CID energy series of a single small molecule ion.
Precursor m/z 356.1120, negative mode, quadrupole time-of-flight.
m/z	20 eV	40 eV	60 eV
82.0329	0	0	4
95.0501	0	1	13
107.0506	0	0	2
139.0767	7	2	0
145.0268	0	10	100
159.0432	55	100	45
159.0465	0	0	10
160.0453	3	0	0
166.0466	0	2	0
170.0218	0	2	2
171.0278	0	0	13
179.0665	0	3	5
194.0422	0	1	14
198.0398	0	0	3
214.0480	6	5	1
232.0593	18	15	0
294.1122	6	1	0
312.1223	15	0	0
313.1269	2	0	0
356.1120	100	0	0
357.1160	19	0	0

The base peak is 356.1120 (C17H17F3NO4-) when the collision energy is low and 145.0268 (C7H4F3-) when it is high.
What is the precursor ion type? [M-H]-. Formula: C17H18F3NO4. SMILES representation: OC(=O)CN(Cc1ccc(C(F)(F)F)cc1)C(=O)C1CC2CCC1O2.
